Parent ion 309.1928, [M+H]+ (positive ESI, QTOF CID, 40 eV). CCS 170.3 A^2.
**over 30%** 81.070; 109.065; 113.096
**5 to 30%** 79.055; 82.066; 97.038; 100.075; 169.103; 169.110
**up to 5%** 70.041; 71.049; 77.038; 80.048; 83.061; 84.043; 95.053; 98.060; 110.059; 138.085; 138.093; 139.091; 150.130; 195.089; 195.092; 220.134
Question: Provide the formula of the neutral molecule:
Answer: C15H24N4O3
Question: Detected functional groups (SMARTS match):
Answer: amide, alcohol, methoxy, pyrrolidine
Question: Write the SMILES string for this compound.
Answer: C1CCC(OC)(C(=O)N2CCC(O)(Cn3ccnn3)C2)CC1
Question: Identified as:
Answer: 1-(1-methoxycyclohexanecarbonyl)-3-[(1H-1,2,3-triazol-1-yl)methyl]pyrrolidin-3-ol
